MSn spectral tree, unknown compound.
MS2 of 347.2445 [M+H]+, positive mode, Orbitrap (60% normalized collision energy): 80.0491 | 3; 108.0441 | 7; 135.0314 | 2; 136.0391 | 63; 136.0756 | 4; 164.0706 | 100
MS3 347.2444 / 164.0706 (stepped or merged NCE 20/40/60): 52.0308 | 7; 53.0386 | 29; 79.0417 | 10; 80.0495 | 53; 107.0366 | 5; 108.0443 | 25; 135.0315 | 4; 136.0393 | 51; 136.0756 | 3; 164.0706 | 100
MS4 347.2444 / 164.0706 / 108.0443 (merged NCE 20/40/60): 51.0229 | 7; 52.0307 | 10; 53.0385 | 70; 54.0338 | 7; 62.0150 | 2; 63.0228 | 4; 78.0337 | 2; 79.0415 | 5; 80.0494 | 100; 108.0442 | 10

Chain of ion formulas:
C19H31N4O2+, minus C10H21N3 gives C9H10NO2+, minus C3H4O gives C6H6NO+
1. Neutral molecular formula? C19H30N4O2
2. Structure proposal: CCOc1cc(C(=O)N2CCC(N3CCN(C)CC3)CC2)ccc1N
